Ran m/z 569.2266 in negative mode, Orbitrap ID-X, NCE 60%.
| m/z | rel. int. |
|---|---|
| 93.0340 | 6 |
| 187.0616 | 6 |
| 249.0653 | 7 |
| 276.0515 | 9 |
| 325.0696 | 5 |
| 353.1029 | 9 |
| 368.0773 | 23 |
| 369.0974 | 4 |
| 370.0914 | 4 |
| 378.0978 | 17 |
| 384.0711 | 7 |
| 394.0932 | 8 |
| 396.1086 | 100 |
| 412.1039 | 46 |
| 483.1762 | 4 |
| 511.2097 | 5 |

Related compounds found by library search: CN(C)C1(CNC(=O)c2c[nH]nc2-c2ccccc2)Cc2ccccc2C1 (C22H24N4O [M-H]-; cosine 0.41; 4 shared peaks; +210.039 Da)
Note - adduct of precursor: [M-H]-
Formulas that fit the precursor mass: C29H30N8O5 (-0.1 ppm), C22H35F4N6O5P (-0.7 ppm), C17H39ClF3N10O2PS (-3.1 ppm), C18H39Cl2F3N10OS (-3.4 ppm); 268 CHNOPSFCl formulas within 5 ppm
Molecular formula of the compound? C29H30N8O5
Any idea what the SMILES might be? c1(-c2nonc2N)nc2cnc(Oc3cccc(NC(=O)c4ccc(OCCN5CCOCC5)cc4)c3)cc2n1CC
